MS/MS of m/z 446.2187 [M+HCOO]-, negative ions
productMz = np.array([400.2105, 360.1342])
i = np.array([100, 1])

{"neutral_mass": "401.2202", "candidate_formulas": "C14H33F2N7S2 (-0.5 ppm), C23H31NO5 (+0.7 ppm), C17H37Cl2N3O3 (-1.7 ppm), C15H35N3O7S (+2.3 ppm), C13H33Cl2N9O (+4.9 ppm); 27 CHNOPSFCl formulas within 5 ppm", "formula": "C23H31NO5", "precursor_ion": "C24H32NO7-", "class": "Isoindoles and derivatives / Isoindolines", "name": "Chartarlactam J", "smiles": "CC12CC(O)C(O)C(C)(C)C1CCC(C)C21Cc2c(O)cc3c(c2O1)CNC3=O", "reported_from": "Stachybotrys chartarum", "instrument": "Orbitrap ID-X", "collision_energy": "20% (normalized)"}
